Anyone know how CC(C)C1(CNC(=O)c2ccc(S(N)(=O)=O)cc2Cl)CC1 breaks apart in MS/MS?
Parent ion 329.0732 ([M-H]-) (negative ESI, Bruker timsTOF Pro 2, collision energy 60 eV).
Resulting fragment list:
77.9644 [100]
90.0338 [41]
90.0368 [36]
106.0303 [27]
159.0544 [16]
